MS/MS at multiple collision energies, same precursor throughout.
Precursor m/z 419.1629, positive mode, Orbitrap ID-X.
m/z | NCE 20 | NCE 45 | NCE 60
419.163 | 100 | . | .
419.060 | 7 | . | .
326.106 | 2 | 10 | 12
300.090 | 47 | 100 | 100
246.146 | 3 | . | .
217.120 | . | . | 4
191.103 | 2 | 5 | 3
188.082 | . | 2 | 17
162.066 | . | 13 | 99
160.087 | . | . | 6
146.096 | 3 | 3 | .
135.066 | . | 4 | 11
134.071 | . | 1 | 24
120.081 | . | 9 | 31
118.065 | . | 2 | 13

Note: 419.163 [C24H24ClN4O+] is the top peak at low CE, replaced by 300.090 [C16H15ClN3O+] once the energy is high.
adduct	[M+H]+
fragments	326.106 C18H17ClN3O+, 300.090 C16H15ClN3O+, 188.082 C10H10N3O+, 162.066 C8H8N3O+, 134.071 C7H8N3+, 120.081 C8H10N+, 118.065 C8H8N+
formula	C24H23ClN4O
smiles	O=C1CC(c2cccc(Cl)c2)Cc2nc(N3CCN(c4ccccc4)CC3)ncc21
